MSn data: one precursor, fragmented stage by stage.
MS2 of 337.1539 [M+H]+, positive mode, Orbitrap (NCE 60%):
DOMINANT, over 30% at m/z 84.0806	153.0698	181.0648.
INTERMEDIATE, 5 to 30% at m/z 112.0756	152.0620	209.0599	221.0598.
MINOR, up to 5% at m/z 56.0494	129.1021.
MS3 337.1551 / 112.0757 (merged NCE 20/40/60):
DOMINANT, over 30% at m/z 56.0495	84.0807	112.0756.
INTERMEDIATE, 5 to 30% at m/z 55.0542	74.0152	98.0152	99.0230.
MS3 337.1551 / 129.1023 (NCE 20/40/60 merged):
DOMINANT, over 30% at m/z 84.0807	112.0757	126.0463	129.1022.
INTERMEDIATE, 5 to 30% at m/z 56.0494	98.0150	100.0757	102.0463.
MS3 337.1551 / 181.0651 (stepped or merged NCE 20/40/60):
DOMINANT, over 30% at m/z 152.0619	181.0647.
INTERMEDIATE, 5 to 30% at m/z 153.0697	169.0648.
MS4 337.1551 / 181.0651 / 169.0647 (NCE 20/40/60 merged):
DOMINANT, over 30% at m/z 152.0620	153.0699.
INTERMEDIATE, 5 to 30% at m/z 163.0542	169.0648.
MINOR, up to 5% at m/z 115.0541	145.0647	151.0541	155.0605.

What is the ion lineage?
C20H21N2O3+, minus C14H11NO2 gives C6H10NO+
C20H21N2O3+, minus C14H8O2 gives C6H13N2O+
C20H21N2O3+, minus C7H12N2O2 gives C13H9O+, minus C gives C12H9O+
{"formula": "C20H20N2O3", "name": "1-(2-{naphtho[2,1-b]furan-2-yl}acetyl)piperidine-3-carboxamide", "smiles": "NC(=O)C1CCCN(C(=O)Cc2cc3c(ccc4ccccc43)o2)C1"}
